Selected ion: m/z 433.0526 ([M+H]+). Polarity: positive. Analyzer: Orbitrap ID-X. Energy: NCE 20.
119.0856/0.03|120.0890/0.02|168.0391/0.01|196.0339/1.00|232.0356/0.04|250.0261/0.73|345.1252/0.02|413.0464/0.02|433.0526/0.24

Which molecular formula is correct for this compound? C14H14ClF5N4O2S. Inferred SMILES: c12nc(C(F)(F)F)c(CN3CC(CC(F)(F)Cl)CC3=O)n1nc(COC)s2. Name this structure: Padsevonil.
